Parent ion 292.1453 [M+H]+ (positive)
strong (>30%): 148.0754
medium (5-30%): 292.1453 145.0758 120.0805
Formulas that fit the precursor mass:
C15H18FN3O2 (-1.0 ppm), C12H22ClF4N (+1.1 ppm), C18H17N3O (+3.0 ppm), C8H15F2N9O (+4.3 ppm), C12H19F2N3O3 (-4.9 ppm); 12 CHNOPSFCl formulas within 5 ppm
Top-ranked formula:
C18H17N3O
Main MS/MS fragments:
148.0754 C9H10NO+; 145.0758 C9H9N2+; 120.0805 C8H10N+
Candidate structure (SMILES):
O=C(CCCc1ccccn1)Nc1cnc2ccccc2c1
Compound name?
4-(pyridin-2-yl)-N-(quinolin-3-yl)butanamide
Which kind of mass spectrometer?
Orbitrap ID-X
Collision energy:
20% (normalized)
